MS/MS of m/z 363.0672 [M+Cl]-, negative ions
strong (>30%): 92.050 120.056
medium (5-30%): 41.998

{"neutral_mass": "328.0979", "candidate_formulas": "C18H17ClN2O2 (-0.2 ppm), C9H21N4O5PS (+2.4 ppm), C14H18FN2O4P (-3.1 ppm), C12H17F4N2O2P (+4.3 ppm), C16H16N4O2S (-4.9 ppm); 31 CHNOPSFCl formulas within 5 ppm", "formula": "C18H17ClN2O2", "precursor_ion": "C18H17Cl2N2O2-", "smiles": "O=C(Cc1ccc(Cl)cc1)NC1CC(=O)N(c2ccccc2)C1", "instrument": "Orbitrap ID-X", "collision_energy": "60% (normalized)"}
